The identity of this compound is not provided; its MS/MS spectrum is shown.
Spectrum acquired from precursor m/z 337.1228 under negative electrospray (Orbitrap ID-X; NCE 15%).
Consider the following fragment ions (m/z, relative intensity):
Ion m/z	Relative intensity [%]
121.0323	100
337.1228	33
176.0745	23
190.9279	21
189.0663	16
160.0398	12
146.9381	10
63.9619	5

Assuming [M-H]-, subtracting the adduct gives 337.1228 + 1.0073 = 338.1301 Da for the neutral.
Got 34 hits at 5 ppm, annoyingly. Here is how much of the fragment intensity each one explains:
C16H22N2O4S +0.1 ppm, 84%
C9H22N8O2S2 -1.9 ppm, 69%
C9H19FN8O3S +4.7 ppm, 77%
Top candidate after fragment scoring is C16H22N2O4S at +0.1 ppm with RDBE 7.
Assigned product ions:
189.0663 C10H9N2O2-, loss of C6H12O2S
176.0745 C7H14NO2S-, loss of C9H7NO2
160.0398 C9H6NO2-, loss of C7H15NO2S
121.0323 C4H9O2S-, loss of C12H12N2O2
63.9619 O2S-, loss of C16H21N2O2
Fragment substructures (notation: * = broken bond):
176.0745 *N1CC(S(=O)(=O)CC(C)C)C1
160.0398 *C(=O)CNC(=O)c1ccccc1
121.0323 *S(=O)(=O)CC(C)C
Identified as CC(C)CS(=O)(=O)C1CN(C(=O)CNC(=O)c2ccccc2)C1 (molecular formula C16H22N2O4S).
